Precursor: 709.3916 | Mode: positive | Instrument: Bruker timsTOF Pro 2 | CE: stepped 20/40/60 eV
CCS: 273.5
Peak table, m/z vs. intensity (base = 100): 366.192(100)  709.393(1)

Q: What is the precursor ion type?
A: [2M+Na]+
Q: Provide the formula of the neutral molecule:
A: C18H25N5O2
